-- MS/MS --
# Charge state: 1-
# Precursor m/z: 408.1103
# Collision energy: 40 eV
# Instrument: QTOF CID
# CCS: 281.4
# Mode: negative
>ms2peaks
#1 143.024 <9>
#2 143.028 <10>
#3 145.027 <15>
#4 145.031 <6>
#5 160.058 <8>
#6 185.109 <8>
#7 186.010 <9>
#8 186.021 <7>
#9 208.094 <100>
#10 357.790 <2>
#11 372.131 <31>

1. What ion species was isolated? [M+Cl]-
2. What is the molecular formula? C20H18F3N3O
3. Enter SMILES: N#Cc1ccc(NC(=O)N2CCCCC2c2cccc(C(F)(F)F)c2)cc1
